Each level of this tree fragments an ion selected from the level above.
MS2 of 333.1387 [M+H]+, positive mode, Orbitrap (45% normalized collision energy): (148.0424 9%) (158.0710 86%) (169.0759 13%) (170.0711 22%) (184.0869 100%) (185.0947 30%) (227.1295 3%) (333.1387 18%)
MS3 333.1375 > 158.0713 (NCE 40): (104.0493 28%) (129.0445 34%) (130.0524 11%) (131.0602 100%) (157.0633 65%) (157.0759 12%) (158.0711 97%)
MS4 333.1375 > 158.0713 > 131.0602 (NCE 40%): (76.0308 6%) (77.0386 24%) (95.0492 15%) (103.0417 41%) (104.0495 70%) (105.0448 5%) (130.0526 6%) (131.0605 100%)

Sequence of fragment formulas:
C16H21N4O2S+ -(C7H13NO2S)-> C9H8N3+ -(CHN)-> C8H7N2+
Which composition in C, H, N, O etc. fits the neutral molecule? C16H20N4O2S. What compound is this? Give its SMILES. CN(CC1CN(c2ncnc3ccccc23)C1)S(=O)(=O)C1CC1.
